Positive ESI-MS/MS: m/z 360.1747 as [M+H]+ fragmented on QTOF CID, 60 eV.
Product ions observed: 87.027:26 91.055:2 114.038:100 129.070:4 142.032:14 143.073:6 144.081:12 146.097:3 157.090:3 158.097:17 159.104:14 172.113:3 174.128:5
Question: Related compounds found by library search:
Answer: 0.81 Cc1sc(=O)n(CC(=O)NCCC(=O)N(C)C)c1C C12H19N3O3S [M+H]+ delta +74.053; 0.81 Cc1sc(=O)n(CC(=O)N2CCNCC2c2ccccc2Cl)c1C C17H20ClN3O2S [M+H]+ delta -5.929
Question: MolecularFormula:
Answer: C19H25N3O2S
Question: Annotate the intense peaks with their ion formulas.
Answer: 159.104 C11H13N+, 158.097 C11H12N+, 144.081 C10H10N+, 142.032 C6H8NOS+, 114.038 C5H8NS+
Question: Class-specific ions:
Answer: 91.055 = benzyl/tropylium
Question: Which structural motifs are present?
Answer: amide; aniline nitrogen; benzene ring; pyrrolidine; thiazole
Question: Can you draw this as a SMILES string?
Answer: Cc1sc(=O)n(CC(=O)N2CCCC2c2cccc(N(C)C)c2)c1C
